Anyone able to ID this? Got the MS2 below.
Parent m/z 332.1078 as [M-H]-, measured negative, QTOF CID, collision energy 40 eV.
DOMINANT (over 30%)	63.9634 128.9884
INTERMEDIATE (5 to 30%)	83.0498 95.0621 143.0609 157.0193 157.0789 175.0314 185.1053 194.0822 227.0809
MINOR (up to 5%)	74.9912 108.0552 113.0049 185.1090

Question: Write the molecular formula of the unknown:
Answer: C16H19N3O3S
Question: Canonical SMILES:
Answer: CC(C(=O)NC1CC1)S(=O)(=O)Cc1ccc(-n2cccn2)cc1
